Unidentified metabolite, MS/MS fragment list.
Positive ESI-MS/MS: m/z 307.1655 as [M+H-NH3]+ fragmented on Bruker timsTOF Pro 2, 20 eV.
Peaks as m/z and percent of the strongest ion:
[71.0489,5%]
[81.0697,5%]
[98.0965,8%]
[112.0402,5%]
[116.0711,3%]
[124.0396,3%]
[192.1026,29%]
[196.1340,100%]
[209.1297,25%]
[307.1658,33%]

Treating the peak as [M+H-NH3]+ leaves a neutral of 307.1655 + 16.0193 = 323.1848 Da.
Elemental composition C16H25N3O4 (+0.8 ppm, RDBE 6), picked from 24 formulas within 10 ppm.
Fragment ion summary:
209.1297 C11H17N2O2+, loss of C5H6O2
196.1340 C11H18NO2+, loss of C5H5NO2
192.1026 C11H14NO2+, loss of C5H9NO2
112.0402 C5H6NO2+, loss of C11H17NO2
98.0965 C6H12N+, loss of C10H11NO4
81.0697 C6H9+, loss of C10H14N2O4
71.0489 C4H7O+, loss of C12H16N2O3
Structural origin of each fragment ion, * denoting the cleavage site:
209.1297 *CC1(CCNC(=O)C2CC2C(N)=O)CC1
196.1340 *CCC1(CNC(=O)C2CCCO2)CC1
192.1026 *CC1(CCNC(=O)C2CC2C(*)=O)CC1
112.0402 *C(=O)C1CC1C(N)=O
Spectrum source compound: C1CC1(CCNC(=O)C1CC1C(N)=O)CNC(=O)C1CCCO1, C16H25N3O4.
